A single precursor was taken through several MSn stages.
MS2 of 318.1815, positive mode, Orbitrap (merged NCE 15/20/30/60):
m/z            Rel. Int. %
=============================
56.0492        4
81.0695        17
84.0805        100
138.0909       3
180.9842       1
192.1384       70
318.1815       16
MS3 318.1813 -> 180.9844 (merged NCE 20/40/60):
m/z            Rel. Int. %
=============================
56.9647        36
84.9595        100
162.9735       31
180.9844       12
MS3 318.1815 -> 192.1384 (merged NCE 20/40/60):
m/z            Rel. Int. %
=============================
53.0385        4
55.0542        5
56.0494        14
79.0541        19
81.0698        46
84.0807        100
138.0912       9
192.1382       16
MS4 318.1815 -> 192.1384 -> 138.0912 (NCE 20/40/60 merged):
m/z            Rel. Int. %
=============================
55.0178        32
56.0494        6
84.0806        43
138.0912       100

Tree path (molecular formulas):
C17H24N3O3+ -(C5H6N2O2)-> C12H18NO+ -(C4H6)-> C8H12NO+
Adduct: [M+H]+
Formula: C17H23N3O3
Smiles: COc1cncc(OC2CCCN(C(=O)C3CC=CCC3)C2)n1
